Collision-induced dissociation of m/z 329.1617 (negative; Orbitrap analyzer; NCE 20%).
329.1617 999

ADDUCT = [M-H]-
NEUTRAL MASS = 330.1692
FORMULA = C17H22N4O3
